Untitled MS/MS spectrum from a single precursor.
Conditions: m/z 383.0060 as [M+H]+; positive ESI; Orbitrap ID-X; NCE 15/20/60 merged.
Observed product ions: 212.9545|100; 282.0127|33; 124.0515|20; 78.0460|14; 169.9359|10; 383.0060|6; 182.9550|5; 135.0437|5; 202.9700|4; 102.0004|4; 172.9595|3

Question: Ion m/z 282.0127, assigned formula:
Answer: C12H13BrNO2+
Question: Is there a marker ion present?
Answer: 135.0437 = methylenedioxybenzyl or methoxybenzoyl
Question: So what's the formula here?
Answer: C15H15BrN2O3S
Question: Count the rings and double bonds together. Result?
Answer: 9
Question: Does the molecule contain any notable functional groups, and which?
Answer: amide, methoxy, benzene ring, pyrrolidine, thiazole, aryl bromide
Question: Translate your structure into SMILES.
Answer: COc1ccc(Br)c(C(=O)N2CCC(Oc3nccs3)C2)c1
